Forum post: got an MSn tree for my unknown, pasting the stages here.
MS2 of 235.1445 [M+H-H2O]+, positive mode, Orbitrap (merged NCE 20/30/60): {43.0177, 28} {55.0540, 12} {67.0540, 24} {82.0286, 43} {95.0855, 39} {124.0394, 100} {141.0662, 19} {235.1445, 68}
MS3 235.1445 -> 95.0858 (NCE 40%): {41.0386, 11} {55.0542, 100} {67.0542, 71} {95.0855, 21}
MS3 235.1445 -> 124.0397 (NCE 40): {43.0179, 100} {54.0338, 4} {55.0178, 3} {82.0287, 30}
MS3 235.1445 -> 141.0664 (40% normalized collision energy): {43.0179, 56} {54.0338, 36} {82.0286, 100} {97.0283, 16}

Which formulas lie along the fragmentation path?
C13H19N2O2+ -(C6H8N2O2)-> C7H11+
C13H19N2O2+ -(C7H13N)-> C6H6NO2+
C13H19N2O2+ -(C7H10)-> C6H9N2O2+
FORMULA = C13H20N2O3
SMILES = Cc1noc(C)c1C(=O)NCC1(CO)CCCC1
